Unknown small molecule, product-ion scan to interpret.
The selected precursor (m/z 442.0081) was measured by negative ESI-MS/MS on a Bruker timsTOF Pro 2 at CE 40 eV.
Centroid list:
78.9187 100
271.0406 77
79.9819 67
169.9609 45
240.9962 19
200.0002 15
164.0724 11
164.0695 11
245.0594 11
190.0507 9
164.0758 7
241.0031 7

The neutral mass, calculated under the [M-H]- assumption, is 442.0081 + 1.0073 = 443.0154 Da.
The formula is C16H18BrN3O5S (+0.7 ppm, RDBE 9).
Identify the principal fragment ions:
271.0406 C10H11N2O5S-, loss of C6H6BrN
245.0594 C9H13N2O4S-, loss of C7H4BrNO
190.0507 C10H8NO3-, loss of C6H9BrN2O2S
169.9609 C6H5BrN-, loss of C10H12N2O5S
164.0724 C9H10NO2-, loss of C7H7BrN2O3S
79.9819 H2NO2S-, loss of C16H15BrN2O3
78.9187 Br-, loss of C16H17N3O5S; bromide
Substructures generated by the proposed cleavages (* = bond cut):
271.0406 *C(=O)CN(C)C(=O)c1c(C)oc(C)c1S(N)(=O)=O
245.0594 *CN(C)C(=O)c1c(C)oc(C)c1S(N)(=O)=O
190.0507 *C(=O)CN(C)C(=O)c1c(C)oc(C)c1*
169.9609 *Nc1ccccc1Br
So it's c1(C)oc(C)c(S(N)(=O)=O)c1C(=O)N(C)CC(=O)Nc1ccccc1Br, which fits C16H18BrN3O5S.
